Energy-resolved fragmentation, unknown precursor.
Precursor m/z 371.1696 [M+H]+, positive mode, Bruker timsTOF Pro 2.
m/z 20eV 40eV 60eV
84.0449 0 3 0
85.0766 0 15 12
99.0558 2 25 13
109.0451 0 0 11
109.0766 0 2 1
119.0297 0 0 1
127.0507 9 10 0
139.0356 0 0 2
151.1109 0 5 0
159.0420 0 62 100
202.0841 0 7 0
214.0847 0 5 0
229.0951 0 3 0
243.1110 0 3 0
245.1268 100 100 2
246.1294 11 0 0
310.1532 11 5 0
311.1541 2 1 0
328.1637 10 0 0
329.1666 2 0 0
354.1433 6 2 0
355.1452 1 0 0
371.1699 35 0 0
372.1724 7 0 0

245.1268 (C12H16F3N2+) rules the low-energy spectrum, and 159.0420 (C8H6F3+) rules the high-energy one.
Q: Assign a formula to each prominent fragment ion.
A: 310.1532 C16H19F3N3+, 245.1268 C12H16F3N2+, 159.0420 C8H6F3+, 127.0507 C5H7N2O2+, 109.0451 C7H6F+, 99.0558 C4H7N2O+, 85.0766 C4H9N2+
Q: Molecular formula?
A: C17H21F3N4O2
Q: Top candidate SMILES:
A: NC(=O)NC1(C(=O)N2CCN(Cc3cccc(C(F)(F)F)c3)CC2)CC1
